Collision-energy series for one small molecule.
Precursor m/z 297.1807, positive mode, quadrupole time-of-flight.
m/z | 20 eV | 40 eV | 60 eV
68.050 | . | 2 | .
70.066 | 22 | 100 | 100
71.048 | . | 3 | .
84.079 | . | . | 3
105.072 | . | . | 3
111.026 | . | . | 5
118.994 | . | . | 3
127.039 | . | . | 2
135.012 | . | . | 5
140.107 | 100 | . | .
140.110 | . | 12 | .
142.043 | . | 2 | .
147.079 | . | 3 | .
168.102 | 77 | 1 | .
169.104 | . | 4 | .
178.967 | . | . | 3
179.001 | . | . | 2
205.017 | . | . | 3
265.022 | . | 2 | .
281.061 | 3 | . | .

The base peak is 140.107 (C8H14NO+) when the collision energy is low and 70.066 (C4H8N+) when it is high.
- Adduct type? [M+H]+
- What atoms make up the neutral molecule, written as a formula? C15H24N2O4
- Top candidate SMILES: CCCC(=O)N1CCCC1C(=O)N1CCCC(C(=O)O)C1
- Name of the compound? 1-(1-butanoylpyrrolidine-2-carbonyl)piperidine-3-carboxylic acid
